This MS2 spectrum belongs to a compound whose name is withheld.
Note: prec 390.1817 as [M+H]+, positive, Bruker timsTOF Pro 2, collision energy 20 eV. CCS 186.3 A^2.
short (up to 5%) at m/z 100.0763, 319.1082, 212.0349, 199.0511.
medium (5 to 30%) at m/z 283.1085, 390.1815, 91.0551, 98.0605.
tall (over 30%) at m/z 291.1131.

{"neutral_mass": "389.1739", "precursor_ion": "C23H24N3O3+", "fragments": "291.1131 C18H15N2O2+; 283.1085 C16H15N2O3+; 91.0551 C7H7+", "diagnostic_ions": "91.0551 = benzyl/tropylium", "formula": "C23H23N3O3", "rdbe": "14", "groups": "amide; lactam; benzene ring", "smiles": "CN(C(=O)C12CCC(=O)N1c1ccccc1C(=O)N2Cc1ccccc1)C1CC1", "name": "4-benzyl-N-cyclopropyl-N-methyl-1,5-dioxo-1H,2H,3H,3aH,4H,5H-pyrrolo[1,2-a]quinazoline-3a-carboxamide"}
